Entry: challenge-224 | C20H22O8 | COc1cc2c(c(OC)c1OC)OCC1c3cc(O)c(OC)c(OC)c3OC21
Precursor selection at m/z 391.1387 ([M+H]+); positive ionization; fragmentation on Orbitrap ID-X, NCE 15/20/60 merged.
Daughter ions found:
-----
mz[109.065] = 4
mz[136.052] = 7
mz[137.060] = 6
mz[140.047] = 6
mz[154.062] = 10
mz[183.065] = 14
mz[197.081] = 100
mz[391.139] = 4
-----
